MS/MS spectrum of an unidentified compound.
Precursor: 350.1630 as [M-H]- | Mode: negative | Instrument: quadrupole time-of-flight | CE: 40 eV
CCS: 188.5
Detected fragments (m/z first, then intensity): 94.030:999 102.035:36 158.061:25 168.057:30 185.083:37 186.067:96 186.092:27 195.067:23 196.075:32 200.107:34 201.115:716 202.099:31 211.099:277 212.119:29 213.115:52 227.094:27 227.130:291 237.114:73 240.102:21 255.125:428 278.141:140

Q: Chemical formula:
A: C19H21N5O2
Q: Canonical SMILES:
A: CC(Oc1cccnc1)C(=O)Nc1ccccc1-c1nc(C(C)C)n[nH]1
